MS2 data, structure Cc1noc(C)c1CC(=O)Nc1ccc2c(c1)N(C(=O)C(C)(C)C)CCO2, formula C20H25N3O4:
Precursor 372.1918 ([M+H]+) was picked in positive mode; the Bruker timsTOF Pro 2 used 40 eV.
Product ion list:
mz,intensity,formula
288.135,999,C15H18N3O3+
245.116,219,
205.097,540,C11H13N2O2+
177.067,244,C9H9N2O2+
151.087,476,C8H11N2O+
149.071,892,C8H9N2O+
112.076,838,C6H10NO+
110.061,620,C6H8NO+
CCS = 183.7
